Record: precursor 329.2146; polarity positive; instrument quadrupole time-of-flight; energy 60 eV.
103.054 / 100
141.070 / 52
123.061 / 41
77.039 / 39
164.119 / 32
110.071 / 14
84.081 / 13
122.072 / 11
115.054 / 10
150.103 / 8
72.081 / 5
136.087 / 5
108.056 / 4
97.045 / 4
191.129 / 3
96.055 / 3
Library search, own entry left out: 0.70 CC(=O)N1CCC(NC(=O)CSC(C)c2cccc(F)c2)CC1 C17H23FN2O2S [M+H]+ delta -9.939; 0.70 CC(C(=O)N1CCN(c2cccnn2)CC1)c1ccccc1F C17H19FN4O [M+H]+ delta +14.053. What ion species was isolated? [M+H]+. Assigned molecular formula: C19H25FN4. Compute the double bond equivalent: 9. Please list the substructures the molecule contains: tertiary amine, benzene ring, piperazine, pyrazole, aryl fluoride. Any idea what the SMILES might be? CC(c1ccc(F)cc1)N1CCN(c2cc(C3(C)CC3)n[nH]2)CC1.
